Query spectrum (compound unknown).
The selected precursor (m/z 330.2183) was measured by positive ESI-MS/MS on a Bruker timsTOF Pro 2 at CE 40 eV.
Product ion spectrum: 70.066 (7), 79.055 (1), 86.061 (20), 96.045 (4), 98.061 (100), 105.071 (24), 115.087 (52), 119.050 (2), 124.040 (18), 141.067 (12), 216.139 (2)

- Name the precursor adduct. [M+H]+
- Which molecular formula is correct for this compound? C19H27N3O2
- Can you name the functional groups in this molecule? amide, urea, benzene ring, pyrrolidine
- Annotation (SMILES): Cc1cccc(C2(CNC(=O)N3CCC(C(N)=O)C3)CCCC2)c1
